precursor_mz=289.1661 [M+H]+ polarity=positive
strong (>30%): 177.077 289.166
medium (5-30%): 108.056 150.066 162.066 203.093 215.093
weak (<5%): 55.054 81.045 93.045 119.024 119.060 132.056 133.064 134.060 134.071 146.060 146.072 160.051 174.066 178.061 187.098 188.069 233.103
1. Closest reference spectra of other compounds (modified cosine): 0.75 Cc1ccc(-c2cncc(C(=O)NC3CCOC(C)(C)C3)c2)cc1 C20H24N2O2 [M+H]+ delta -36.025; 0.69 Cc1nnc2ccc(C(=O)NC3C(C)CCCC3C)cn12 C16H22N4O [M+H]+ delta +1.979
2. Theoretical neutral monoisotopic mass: 288.1586
3. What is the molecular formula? C15H20N4O2
4. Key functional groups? amide; pyridine
5. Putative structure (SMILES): N(C(=O)c1ccc2nnc(C)n2c1)C1CCOC(C)(C)C1
6. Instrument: Orbitrap ID-X
7. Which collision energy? NCE 20/45/60 merged
